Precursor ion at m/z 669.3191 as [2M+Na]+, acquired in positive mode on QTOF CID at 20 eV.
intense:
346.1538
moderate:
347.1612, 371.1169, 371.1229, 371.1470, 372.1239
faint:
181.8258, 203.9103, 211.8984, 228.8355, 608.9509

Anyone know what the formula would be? C19H21N3O2
